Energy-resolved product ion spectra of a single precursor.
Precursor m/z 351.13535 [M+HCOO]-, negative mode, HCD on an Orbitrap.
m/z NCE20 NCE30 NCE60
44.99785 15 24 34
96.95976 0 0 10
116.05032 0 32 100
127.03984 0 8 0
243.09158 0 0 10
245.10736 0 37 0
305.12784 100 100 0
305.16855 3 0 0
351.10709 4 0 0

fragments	245.10736 C17H13N2-, 116.05032 C8H6N-
formula	C19H18N2O2
class	Indoles and derivatives / Indoles
smiles	c1cccc2[nH]cc(C(c3c[nH]c4ccccc34)C(O)CO)c12
name	Fusarindole B
